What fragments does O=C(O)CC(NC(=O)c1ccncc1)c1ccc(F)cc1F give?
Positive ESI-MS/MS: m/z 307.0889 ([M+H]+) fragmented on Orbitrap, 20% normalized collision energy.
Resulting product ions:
123.055 12
149.034 3
247.068 14
307.089 100
